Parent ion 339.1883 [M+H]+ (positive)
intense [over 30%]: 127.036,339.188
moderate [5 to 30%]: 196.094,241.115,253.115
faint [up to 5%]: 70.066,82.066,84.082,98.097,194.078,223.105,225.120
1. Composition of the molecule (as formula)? C18H24F2N2O2
2. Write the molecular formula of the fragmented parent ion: C18H25F2N2O2+
3. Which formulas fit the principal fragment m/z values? 253.115 C13H15F2N2O+; 241.115 C12H15F2N2O+; 196.094 C11H12F2N+; 194.078 C11H10F2N+; 127.036 C7H5F2+; 98.097 C6H12N+; 84.082 C5H10N+; 70.066 C4H8N+
4. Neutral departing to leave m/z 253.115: C5H10O
5. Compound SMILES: CC(NC1CCCN(Cc2ccc(F)cc2F)C1=O)C1CCOC1
6. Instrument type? Bruker timsTOF Pro 2
7. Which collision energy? 20/40/60 eV combined
8. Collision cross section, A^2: 178.6
